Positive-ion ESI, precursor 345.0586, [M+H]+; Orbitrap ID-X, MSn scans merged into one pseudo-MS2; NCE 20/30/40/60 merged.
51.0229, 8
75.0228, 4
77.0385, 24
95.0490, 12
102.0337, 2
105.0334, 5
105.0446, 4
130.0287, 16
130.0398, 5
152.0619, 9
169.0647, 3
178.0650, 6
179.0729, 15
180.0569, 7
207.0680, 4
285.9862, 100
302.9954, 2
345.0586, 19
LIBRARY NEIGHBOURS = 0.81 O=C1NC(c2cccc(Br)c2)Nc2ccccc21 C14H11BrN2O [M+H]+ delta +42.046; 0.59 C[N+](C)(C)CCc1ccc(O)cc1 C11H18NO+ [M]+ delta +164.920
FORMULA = C17H17BrN2O
RDBE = 10
SMILES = CCCN1C(=O)c2ccccc2NC1c1ccc(Br)cc1
NAME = 2-(4-bromophenyl)-3-propyl-2,3-dihydroquinazolin-4(1H)-one
